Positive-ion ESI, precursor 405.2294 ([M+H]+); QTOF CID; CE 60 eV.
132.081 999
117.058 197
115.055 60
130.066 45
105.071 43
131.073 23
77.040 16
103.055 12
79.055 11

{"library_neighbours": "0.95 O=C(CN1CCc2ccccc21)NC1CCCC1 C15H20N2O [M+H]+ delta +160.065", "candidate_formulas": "C18H33ClF4N2O (+0.9 ppm), C13H33FN6O5S (+1.0 ppm), C17H33F4N2O2P (+1.4 ppm), C24H28N4O2 (+2.2 ppm), C17H25FN10O (+6.0 ppm); 78 CHNOPSFCl formulas within 10 ppm", "formula": "C24H28N4O2", "groups": "amide, aniline nitrogen, benzene ring, piperazine", "smiles": "O=C(CN1CCc2ccccc21)N1CCN(C(=O)CN2CCc3ccccc32)CC1"}
